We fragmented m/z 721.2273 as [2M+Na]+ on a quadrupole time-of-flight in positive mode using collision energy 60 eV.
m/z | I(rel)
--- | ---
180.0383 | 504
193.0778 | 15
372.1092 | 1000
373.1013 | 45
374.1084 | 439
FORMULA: C17H20ClN3O3
FRAGMENTS: 180.0383 C5H7N3NaO3+
RDBE: 9
SMILES: O=C(CN1C(=O)CNC1=O)NC1(c2ccc(Cl)cc2)CCCCC1
